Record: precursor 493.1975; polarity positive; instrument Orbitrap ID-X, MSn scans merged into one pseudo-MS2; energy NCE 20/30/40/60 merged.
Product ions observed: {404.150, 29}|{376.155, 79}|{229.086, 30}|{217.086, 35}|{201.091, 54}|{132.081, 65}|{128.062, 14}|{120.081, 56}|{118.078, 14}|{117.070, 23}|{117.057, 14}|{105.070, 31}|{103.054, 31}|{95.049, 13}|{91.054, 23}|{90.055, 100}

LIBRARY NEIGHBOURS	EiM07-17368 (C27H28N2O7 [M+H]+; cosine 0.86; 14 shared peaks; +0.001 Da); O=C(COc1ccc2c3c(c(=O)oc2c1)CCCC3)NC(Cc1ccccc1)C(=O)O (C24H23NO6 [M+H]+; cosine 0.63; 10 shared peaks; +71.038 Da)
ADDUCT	[M+H]+
CANDIDATE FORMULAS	C17H32ClF3N6O3S (+1.0 ppm), C27H28N2O7 (+1.2 ppm), C19H29F5N2O7 (+1.5 ppm), C20H37Cl2F2N2O3P (+3.1 ppm); 165 CHNOPSFCl formulas within 5 ppm
FORMULA	C27H28N2O7
RDBE	15
SMILES	Cc1c(OCC(=O)NC(Cc2ccccc2)C(=O)NCCC(=O)O)ccc2c3c(c(=O)oc12)CCC3
NAME	EiM07-17364
